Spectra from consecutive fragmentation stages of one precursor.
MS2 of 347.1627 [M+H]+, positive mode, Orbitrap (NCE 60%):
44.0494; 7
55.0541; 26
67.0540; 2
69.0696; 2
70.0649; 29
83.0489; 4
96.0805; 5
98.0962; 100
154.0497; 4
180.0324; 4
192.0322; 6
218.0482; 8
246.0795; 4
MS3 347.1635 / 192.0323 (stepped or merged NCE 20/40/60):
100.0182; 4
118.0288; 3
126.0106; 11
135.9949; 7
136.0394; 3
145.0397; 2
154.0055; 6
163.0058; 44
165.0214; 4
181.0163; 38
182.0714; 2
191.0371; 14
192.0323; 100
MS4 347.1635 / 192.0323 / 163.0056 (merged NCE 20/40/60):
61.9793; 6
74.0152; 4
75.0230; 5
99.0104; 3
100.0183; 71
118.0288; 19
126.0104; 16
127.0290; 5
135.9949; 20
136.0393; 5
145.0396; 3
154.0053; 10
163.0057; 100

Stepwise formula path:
C18H24ClN4O+, minus C9H17NO gives C9H7ClN3+, minus CH3N gives C8H4ClN2+
- Formula: C18H23ClN4O
- Which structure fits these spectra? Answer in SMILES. Clc1cnc2nc(NC3CCN(CC4CCOC4)CC3)ccc2c1
